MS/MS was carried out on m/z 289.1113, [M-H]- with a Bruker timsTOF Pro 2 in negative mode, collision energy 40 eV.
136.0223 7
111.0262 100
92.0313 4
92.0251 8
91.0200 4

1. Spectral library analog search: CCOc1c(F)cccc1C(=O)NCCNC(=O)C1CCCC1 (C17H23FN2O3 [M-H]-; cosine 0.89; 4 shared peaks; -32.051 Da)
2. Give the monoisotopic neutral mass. 290.1179
3. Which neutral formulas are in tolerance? C14H15FN4O2 (+2.3 ppm), C10H20F2O7 (+3.0 ppm), C10H21ClF2N2O3 (-7.9 ppm); 30 CHNOPSFCl formulas within 10 ppm
4. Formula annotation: C14H15FN4O2
5. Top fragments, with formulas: 111.0262 C6H4FO-, 92.0251 C4H2N3-
6. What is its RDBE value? 9
7. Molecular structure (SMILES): CCNC(=O)CNc1nccc(Oc2ccc(F)cc2)n1
